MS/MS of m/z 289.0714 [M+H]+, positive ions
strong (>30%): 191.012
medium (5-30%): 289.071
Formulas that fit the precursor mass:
C11H8F4N4O (+2.4 ppm), C9H5FN10O (+3.3 ppm), C14H7F3N4 (+6.4 ppm), C10H21ClO3S2 (+7.1 ppm); 51 CHNOPSFCl formulas within 10 ppm
Elemental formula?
C11H8F4N4O
Exercise: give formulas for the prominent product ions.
191.012 C8H3F4O+
Double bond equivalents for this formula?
8
Top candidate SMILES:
Fc1ccc(C(=O)Nc2n[nH]c(C)n2)c(C(F)(F)F)c1
Instrument:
Bruker timsTOF Pro 2
Which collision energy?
20 eV
CCS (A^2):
155.9
